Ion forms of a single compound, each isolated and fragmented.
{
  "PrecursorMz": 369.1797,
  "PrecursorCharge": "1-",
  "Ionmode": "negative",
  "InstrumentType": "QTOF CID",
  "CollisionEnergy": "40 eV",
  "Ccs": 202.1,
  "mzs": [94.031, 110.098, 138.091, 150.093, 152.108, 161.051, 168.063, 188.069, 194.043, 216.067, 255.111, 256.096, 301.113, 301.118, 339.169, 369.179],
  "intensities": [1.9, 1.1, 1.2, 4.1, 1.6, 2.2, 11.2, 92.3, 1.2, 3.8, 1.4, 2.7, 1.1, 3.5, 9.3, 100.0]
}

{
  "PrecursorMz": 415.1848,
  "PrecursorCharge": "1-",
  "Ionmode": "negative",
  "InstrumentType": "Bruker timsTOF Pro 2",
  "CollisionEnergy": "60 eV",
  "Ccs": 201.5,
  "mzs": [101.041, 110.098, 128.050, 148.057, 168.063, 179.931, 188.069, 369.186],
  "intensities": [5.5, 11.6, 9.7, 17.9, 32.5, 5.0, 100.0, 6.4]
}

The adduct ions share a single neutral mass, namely 370.1870 from 369.1797 as [M-H]-; 370.1866 from 415.1848 as [M+HCOO]-.
Formula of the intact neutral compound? C19H25F3N2O2
Product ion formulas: from the [M+HCOO]- precursor, 188.069 C9H9F3N-; 168.063 C9H8F2N-; 148.057 C9H7FN-; 128.050 C9H6N-; 110.098 C7H12N-
Putative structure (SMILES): O=C(Nc1cccc(CCC(F)(F)F)c1)C1COCCN1C1CCCC1
